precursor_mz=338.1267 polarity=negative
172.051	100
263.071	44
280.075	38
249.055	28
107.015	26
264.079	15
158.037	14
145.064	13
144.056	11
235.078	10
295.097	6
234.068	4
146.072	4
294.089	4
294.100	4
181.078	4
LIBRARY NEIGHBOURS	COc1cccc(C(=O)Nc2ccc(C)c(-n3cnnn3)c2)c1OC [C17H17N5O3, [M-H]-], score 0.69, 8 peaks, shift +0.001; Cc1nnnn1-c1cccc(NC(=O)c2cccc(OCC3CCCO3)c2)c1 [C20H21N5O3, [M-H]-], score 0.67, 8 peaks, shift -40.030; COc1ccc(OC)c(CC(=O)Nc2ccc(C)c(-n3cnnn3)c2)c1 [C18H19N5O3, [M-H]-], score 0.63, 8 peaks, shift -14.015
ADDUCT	[M-H]-
NEUTRAL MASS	339.1331
FORMULA	C17H17N5O3
SMILES	COc1ccc(OC)c(C(=O)Nc2ccc(C)c(-n3cnnn3)c2)c1
INSTRUMENT	Bruker timsTOF Pro 2
COLLISION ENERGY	40 eV
CCS	192.1
